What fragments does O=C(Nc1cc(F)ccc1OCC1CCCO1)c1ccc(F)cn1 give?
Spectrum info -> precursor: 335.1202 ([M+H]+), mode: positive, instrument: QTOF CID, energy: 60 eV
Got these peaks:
96.025|100 76.018|14 67.054|7
233.053|5 85.065|4 205.057|2
124.020|2 83.029|2
